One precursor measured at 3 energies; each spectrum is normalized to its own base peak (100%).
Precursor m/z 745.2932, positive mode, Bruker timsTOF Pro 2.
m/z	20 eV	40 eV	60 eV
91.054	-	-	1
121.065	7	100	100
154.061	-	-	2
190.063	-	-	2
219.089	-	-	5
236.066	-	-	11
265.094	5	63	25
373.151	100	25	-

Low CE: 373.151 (C18H21N4O5+) most intense. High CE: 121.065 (C8H9O+) most intense.
{"adduct": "[2M+H]+", "fragments": "373.151 C18H21N4O5+; 265.094 C11H13N4O4+; 236.066 C10H10N3O4+; 121.065 C8H9O+", "formula": "C18H20N4O5", "smiles": "COc1ccc(CN2CC(C(=O)Nc3ccn(CC(=O)O)n3)CC2=O)cc1"}
